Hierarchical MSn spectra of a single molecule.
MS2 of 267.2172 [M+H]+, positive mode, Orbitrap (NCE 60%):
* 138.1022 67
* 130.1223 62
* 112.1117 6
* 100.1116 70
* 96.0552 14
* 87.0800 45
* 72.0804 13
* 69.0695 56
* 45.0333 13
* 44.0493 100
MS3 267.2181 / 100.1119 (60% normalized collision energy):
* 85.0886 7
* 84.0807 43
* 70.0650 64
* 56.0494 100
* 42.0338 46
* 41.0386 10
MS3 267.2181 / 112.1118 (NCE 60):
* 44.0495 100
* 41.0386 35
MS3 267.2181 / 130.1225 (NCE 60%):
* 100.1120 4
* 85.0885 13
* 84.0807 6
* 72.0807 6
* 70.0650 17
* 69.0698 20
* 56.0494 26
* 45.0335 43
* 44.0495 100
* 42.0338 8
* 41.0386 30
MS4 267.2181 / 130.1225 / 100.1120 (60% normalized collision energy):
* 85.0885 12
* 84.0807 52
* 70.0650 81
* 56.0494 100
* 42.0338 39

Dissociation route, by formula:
C14H27N4O+, minus C8H13N3O gives C6H14N+
C14H27N4O+, minus C7H13N3O gives C7H14N+
C14H27N4O+, minus C7H11N3 gives C7H16NO+, minus CH2O gives C6H14N+
Neutral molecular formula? C14H26N4O. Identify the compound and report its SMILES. CC(N(C)Cc1nnc2n1CCCCC2)C(C)(C)O.
